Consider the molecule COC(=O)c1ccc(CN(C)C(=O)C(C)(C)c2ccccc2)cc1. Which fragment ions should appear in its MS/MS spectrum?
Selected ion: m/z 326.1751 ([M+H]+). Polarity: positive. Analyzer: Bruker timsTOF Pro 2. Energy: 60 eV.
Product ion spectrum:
149.061 <100> = C9H9O2+, 121.065 <999> = C8H9O+
118.042 <82> = C8H6O+, 106.042 <32> = C7H6O+
91.054 <213> = C7H7+, 90.047 <115> = C7H6+
89.039 <47> = C7H5+, 78.047 <53> = C6H6+
77.039 <94> = C6H5+
CCS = 181.7
